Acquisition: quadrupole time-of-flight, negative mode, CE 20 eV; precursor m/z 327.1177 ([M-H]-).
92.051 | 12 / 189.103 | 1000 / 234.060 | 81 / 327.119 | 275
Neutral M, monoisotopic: 328.1245
Deduce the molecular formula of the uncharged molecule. C18H20N2O2S
What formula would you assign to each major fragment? 234.060 C12H12NO2S-, 189.103 C11H13N2O-
Substructures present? amide, benzene ring, pyrrolidine, thiophene
Give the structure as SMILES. O=C(Nc1ccccc1)C1CCCN1C(=O)CCc1cccs1
